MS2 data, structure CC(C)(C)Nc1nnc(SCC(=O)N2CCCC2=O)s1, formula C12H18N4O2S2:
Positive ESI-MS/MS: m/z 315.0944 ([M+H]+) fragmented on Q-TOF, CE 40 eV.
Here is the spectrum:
Product m/z  Relative [%] assignment
======================================
70.066       3            C4H8N+
98.035       69
126.055      50           C6H8NO2+
145.984      7            C3H4N3S2+
173.979      100          C4H4N3OS2+
230.042      4            C8H12N3OS2+
Ion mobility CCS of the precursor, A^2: 173.4
